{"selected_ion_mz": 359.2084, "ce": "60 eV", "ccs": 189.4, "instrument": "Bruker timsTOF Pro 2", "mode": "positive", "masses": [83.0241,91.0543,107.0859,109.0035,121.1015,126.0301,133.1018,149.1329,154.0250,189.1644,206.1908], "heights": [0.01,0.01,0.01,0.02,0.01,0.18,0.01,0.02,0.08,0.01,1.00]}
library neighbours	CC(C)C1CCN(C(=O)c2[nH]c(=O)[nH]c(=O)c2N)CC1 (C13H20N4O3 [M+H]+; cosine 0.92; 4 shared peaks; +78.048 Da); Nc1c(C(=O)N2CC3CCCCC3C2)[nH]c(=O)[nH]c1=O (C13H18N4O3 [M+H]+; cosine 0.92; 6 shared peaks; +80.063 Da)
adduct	[M+H]+
neutral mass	358.2005
candidate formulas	C12H32ClN6O2P (-0.5 ppm), C19H26N4O3 (+1.8 ppm), C14H26F4N4O2 (+5.4 ppm); 45 CHNOPSFCl formulas within 10 ppm
formula	C19H26N4O3
fragments	206.1908 C14H24N+; 154.0250 C5H4N3O3+; 126.0301 C4H4N3O2+
smiles	Nc1c(C(=O)N2CCC3(CC2)C2CC4CC(C2)CC3C4)[nH]c(=O)[nH]c1=O
name	5-amino-6-({spiro[adamantane-2,4'-piperidin]-1'-yl}carbonyl)-1,2,3,4-tetrahydropyrimidine-2,4-dione
